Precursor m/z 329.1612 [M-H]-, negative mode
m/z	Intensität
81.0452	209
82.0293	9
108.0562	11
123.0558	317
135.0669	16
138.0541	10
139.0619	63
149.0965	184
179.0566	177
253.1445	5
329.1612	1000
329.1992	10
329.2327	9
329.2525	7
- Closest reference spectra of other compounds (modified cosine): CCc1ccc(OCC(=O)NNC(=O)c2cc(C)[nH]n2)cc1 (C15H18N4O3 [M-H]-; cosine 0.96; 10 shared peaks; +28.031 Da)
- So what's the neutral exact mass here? 330.1692
- what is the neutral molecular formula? C17H22N4O3
- MS2 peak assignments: 179.0566 C7H7N4O2-, 149.0965 C10H13O-, 139.0619 C5H7N4O-, 81.0452 C4H5N2-
- Top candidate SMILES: Cc1ccc(C(C)C)c(OCC(=O)NNC(=O)c2cc(C)[nH]n2)c1
- Instrument: Orbitrap ID-X
- Collision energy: NCE 20
